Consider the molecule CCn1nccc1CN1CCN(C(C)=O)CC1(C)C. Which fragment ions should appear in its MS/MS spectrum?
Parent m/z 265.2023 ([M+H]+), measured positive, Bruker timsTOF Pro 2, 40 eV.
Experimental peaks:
81.045 999 C4H5N2+
109.076 942 C6H9N2+
140.108 59 C8H14NO+
Collision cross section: 163.4
